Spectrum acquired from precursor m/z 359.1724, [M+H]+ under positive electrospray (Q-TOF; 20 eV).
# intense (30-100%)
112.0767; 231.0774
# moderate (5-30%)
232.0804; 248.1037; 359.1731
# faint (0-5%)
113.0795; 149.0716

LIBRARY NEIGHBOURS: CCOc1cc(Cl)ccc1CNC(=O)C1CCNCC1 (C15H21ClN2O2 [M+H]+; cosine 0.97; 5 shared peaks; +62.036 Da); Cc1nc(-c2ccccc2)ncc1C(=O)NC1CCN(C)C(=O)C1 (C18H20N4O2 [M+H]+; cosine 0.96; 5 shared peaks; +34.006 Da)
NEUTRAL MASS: 358.1641
CANDIDATE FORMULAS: C18H22N4O4 (+2.8 ppm), C15H24ClFN6O (-9.2 ppm), C12H27FN4O5S (-9.8 ppm); 65 CHNOPSFCl formulas within 10 ppm
FORMULA: C18H22N4O4
FRAGMENTS: 248.1037 C12H14N3O3+; 231.0774 C12H11N2O3+; 112.0767 C6H10NO+
SMILES: CCc1nc(COc2ccc(C(=O)NC3CCN(C)C(=O)C3)cc2)no1
NAME: 4-[(5-ethyl-1,2,4-oxadiazol-3-yl)methoxy]-N-(1-methyl-2-oxopiperidin-4-yl)benzamide
